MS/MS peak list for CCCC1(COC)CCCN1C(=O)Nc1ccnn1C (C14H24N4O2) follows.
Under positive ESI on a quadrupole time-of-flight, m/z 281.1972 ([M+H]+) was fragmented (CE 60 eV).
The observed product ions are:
"77.0397","8"
"79.0555","20" [C6H7+]
"80.0507","14"
"81.0453","7" [C4H5N2+]
"81.0572","8"
"81.0711","9" [C6H9+]
"82.0658","37" [C5H8N+]
"83.0739","9" [C5H9N+]
"84.0815","9" [C5H10N+]
"91.0547","6" [C7H7+]
"96.0566","24" [C4H6N3+]
"96.0817","41" [C6H10N+]
"98.0972","8" [C6H12N+]
"108.0812","7" [C7H10N+]
"110.0606","7" [C6H8NO+]
"110.0970","16" [C7H12N+]
"124.0515","100" [C5H6N3O+]
"124.1133","18" [C8H14N+]
"126.1283","8" [C8H16N+]
